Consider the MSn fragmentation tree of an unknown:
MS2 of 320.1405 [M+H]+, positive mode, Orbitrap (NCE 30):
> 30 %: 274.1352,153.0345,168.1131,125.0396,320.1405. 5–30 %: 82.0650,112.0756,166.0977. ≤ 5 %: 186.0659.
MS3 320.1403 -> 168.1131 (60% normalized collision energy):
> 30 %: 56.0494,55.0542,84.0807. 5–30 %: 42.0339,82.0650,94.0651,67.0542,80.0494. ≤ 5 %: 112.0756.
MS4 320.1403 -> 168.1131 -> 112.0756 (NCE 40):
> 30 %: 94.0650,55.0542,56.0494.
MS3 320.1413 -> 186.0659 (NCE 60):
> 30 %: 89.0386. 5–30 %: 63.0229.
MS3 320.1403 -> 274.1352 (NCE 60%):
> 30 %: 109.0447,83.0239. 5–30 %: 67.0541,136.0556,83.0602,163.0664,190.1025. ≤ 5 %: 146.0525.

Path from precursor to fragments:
C16H19FN3O3+ -(C8H5FO2)-> C8H14N3O+ -(C2H4N2)-> C6H10NO+
C16H19FN3O3+ -(C6H11FO2)-> C10H8N3O+
C16H19FN3O3+ -(CH2O2)-> C15H17FN3O+
1. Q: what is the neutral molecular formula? C16H18FN3O3
2. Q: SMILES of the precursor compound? Cc1noc(C2CCN(C(C(=O)O)c3ccccc3F)CC2)n1
